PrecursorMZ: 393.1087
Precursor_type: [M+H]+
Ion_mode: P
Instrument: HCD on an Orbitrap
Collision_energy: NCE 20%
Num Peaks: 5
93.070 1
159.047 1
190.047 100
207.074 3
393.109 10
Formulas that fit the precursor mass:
C12H24ClF2N4O2PS (0.0 ppm), C16H19F3N2O4S (-0.9 ppm), C15H22F5O2PS (+4.1 ppm), C16H16F4N2O5 (+4.8 ppm); 94 CHNOPSFCl formulas within 5 ppm
Give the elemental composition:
C16H19F3N2O4S
Precursor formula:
C16H20F3N2O4S+
Top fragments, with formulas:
190.047 C8H7F3NO+
What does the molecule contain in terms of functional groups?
amide, sulfone, pyridine, trifluoromethyl
Enter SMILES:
O=C(NCc1ccc(OCC(F)(F)F)nc1)C1CC12CCS(=O)(=O)CC2
